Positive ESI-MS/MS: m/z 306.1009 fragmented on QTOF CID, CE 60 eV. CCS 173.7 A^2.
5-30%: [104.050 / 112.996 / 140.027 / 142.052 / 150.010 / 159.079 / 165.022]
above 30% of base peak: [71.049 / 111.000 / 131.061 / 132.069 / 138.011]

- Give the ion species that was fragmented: [M+H]+
- what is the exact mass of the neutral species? 305.0931
- Candidate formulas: C15H16ClN3O2 (+1.7 ppm), C13H12FN5O3 (+4.0 ppm), C10H22ClFNO4P (-7.5 ppm), C12H16FNO7 (+8.3 ppm), C11H20N3O3PS (-8.8 ppm); 50 CHNOPSFCl formulas within 10 ppm
- Deduce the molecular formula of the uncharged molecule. C15H16ClN3O2
- Proposed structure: O=C(CC1CCCO1)Nc1cnn(-c2ccccc2Cl)c1
